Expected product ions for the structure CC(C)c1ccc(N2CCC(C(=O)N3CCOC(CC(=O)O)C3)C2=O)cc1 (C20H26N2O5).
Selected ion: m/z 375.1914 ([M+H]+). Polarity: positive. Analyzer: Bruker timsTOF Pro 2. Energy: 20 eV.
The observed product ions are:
ProductMz, Abund, ion
110.061, 290, C6H8NO+
128.071, 389, C6H10NO2+
146.082, 21, C6H12NO3+
202.123, 35, C13H16NO+
230.118, 684, C14H16NO2+
315.170, 69, C18H23N2O3+
357.181, 259, C20H25N2O4+
375.193, 999, C20H27N2O5+
CCS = 194.2
